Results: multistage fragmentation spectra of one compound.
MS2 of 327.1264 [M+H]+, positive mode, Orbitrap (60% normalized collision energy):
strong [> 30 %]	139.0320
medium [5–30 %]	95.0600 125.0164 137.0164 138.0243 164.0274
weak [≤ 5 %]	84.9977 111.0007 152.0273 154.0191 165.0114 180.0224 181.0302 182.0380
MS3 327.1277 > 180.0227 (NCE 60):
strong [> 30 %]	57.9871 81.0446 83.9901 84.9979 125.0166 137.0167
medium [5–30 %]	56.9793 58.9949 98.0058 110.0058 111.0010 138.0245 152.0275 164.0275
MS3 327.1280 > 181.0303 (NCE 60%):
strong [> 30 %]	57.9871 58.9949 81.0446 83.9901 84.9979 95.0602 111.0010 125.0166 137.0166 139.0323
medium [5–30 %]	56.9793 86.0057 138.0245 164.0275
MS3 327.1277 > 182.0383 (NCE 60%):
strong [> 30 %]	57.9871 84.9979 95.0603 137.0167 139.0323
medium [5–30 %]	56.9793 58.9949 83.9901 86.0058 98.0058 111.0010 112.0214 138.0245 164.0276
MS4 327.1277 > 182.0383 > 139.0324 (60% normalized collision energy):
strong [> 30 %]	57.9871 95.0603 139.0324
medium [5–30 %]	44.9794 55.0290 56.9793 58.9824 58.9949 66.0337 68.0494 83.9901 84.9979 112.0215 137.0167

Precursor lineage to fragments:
C17H19N4OS+ -(C10H13N)-> C7H6N3OS+
C17H19N4OS+ -(C10H12N)-> C7H7N3OS+
C17H19N4OS+ -(C10H11N)-> C7H8N3OS+ -(CHNO)-> C6H7N2S+
{"formula": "C17H18N4OS", "smiles": "O=C(NN=Cc1ccc(C(C)C)cc1)c1c(C)nc2sccn12", "name": "N'-(4-isopropylbenzylidene)-6-methylimidazo[2,1-b][1,3]thiazole-5-carbohydrazide"}
